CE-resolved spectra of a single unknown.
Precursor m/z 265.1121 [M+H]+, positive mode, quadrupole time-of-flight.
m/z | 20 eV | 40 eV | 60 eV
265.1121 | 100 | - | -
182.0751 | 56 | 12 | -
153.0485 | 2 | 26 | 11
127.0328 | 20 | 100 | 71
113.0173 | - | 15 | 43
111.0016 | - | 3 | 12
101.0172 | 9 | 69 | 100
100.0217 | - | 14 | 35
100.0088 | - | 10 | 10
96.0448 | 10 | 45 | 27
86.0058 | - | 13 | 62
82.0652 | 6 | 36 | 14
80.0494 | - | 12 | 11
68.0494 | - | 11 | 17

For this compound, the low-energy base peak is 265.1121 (C12H17N4OS+) and the high-energy base peak is 101.0172 (C3H5N2S+).
- Main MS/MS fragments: 182.0751 C8H12N3S+; 153.0485 C7H9N2S+; 127.0328 C5H7N2S+; 113.0173 C4H5N2S+; 111.0016 C4H3N2S+; 101.0172 C3H5N2S+; 100.0088 C3H4N2S+; 96.0448 C5H6NO+
- What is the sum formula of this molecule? C12H16N4OS
- Name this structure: 1-[(3-methyl-1,2-oxazol-5-yl)methyl]-4-(1,3-thiazol-2-yl)piperazine
- SMILES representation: n1ccsc1N1CCN(Cc2cc(C)no2)CC1
